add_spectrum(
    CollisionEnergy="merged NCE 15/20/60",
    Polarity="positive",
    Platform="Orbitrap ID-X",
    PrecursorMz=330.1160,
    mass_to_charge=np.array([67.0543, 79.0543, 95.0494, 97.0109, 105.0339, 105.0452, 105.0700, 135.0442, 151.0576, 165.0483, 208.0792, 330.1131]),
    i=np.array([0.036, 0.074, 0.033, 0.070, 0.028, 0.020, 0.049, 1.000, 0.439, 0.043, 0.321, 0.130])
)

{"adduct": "[M+H]+", "neutral_mass": "329.1086", "precursor_ion": "C18H20NO3S+", "fragments": "151.0576 C9H11S+, 135.0442 C8H7O2+, 97.0109 C5H5S+, 79.0543 C6H7+, 67.0543 C5H7+", "diagnostic_ions": "105.0339 = benzoyl", "formula": "C18H19NO3S", "rdbe": "10", "groups": "ester; amide; methoxy; benzene ring; thiophene", "smiles": "c1ccsc1CCN(C(=O)c1ccc(C(=O)OC)cc1)C1CC1"}
